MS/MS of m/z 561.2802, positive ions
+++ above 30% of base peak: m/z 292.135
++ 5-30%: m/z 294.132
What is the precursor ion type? [2M+Na]+
Suggest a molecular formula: C14H23NO2S
Top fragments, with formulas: 292.135 C14H23NNaO2S+
Which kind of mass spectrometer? Bruker timsTOF Pro 2
Which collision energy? 40 eV
Collision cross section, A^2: 239.3
